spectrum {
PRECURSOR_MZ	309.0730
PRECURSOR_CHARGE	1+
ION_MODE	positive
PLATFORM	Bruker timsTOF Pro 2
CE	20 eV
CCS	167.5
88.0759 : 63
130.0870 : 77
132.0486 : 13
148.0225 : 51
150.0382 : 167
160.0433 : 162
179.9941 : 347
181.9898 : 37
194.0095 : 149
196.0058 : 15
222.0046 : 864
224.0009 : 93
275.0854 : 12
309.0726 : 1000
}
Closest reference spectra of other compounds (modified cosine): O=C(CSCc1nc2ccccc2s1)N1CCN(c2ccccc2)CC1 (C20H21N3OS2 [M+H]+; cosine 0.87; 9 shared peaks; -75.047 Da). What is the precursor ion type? [M+H]+. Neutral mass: 308.0653. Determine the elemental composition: C14H16N2O2S2. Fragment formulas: 222.0046 C10H8NOS2+, 179.9941 C8H6NS2+, 150.0382 C8H8NS+. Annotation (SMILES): s1c(CSCC(=O)N2CCOCC2)nc2ccccc12. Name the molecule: 2-{[(1,3-benzothiazol-2-yl)methyl]sulfanyl}-1-(morpholin-4-yl)ethan-1-one.
